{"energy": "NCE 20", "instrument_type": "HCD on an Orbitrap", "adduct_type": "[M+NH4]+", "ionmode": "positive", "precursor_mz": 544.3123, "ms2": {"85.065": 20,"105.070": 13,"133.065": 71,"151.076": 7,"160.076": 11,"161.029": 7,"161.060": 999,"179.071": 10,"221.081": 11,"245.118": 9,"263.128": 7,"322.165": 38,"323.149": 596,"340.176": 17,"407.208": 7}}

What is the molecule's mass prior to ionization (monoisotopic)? 526.2778. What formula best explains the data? C27H42O10. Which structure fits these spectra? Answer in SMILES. CC(=O)OC1CC2C(COC(=O)CC(C)C)=COC(OC(=O)CC(C)C)C2C1(O)COC(=O)CC(C)C.
